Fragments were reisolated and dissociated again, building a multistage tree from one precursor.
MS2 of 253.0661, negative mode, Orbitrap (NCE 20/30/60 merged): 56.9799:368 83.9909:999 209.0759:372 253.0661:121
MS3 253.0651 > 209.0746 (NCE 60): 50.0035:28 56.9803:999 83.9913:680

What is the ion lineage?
C11H13N2O3S- -(CO2)-> C10H13N2OS-
Question: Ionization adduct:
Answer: [M-H]-
Question: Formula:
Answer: C11H14N2O3S
Question: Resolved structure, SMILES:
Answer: O=C(O)CC1CCCCN1C(=O)c1cncs1
